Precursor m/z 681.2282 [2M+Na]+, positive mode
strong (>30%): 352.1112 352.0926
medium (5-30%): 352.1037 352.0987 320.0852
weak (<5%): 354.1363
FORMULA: C17H19N3O2S
PRECURSOR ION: C34H38N6NaO4S2+
INSTRUMENT: Bruker timsTOF Pro 2
COLLISION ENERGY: 60 eV
CCS: 260.4
